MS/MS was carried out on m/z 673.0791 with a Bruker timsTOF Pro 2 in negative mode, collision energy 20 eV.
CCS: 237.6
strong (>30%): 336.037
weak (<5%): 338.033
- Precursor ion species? [2M-H]-
- Chemical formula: C15H15NO4S2
- Report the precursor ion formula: C30H29N2O8S4-
- Peak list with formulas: 336.037 C15H14NO4S2-
- Rings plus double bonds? 9
